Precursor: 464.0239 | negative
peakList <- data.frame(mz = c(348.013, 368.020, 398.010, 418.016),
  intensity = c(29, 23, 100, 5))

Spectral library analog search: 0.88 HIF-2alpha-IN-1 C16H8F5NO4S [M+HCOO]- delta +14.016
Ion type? [M+HCOO]-
Top-ranked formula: C17H10F5NO4S
Structural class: Organooxygen compounds / Ethers
Assigned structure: C1c2c(Oc3cc(F)cc(C#N)c3)ccc(S(=O)(=O)C(F)F)c2C(O)C1(F)F
Name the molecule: (Rac)-PT2399
Instrument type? Orbitrap ID-X
Energy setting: NCE 15%
